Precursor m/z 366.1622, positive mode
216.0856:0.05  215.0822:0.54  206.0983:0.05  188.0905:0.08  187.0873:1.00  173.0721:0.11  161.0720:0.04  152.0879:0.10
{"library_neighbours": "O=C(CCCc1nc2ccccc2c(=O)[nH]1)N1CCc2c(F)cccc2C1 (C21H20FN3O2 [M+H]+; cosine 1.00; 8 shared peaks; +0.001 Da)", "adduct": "[M+H]+", "formula": "C21H20FN3O2", "name": "2-[4-(6-fluoro-1,2,3,4-tetrahydroisoquinolin-2-yl)-4-oxobutyl]-3,4-dihydroquinazolin-4-one", "smiles": "O=C(CCCc1nc2ccccc2c(=O)[nH]1)N1CCc2cc(F)ccc2C1", "instrument": "Bruker timsTOF Pro 2", "collision_energy": "40 eV", "ccs": "191.0"}
